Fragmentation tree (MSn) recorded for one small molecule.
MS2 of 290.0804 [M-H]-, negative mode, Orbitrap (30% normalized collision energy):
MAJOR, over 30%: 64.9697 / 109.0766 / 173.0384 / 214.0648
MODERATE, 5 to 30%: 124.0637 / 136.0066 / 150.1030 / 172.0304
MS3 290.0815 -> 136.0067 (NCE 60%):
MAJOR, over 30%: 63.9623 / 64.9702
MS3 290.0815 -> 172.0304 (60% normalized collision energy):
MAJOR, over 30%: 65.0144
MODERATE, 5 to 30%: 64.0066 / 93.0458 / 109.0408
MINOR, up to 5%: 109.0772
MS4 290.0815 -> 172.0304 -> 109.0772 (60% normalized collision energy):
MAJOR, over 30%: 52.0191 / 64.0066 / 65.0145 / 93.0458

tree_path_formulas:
C10H16N3O5S- -(C7H10N2O2)-> C3H6NO3S-
C10H16N3O5S- -(C4H8NO3)-> C6H8N2O2S-
{"formula": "C10H17N3O5S", "smiles": "COCC(NS(=O)(=O)c1cnc(C(C)C)[nH]1)C(=O)O"}
